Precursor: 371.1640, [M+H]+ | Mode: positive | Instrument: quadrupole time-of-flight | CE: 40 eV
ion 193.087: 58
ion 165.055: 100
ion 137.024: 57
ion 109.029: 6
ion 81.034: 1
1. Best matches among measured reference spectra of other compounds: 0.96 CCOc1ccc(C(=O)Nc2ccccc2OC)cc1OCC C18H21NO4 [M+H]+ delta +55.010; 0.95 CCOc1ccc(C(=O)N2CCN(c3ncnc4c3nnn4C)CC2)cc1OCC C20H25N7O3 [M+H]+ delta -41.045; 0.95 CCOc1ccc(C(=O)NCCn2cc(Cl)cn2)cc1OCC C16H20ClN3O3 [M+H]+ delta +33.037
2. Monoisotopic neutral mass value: 370.1562
3. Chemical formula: C17H26N2O5S
4. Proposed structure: C(C)Oc1ccc(OCC)c(C(=O)N2CCC(NS(C)(=O)=O)CC2)c1
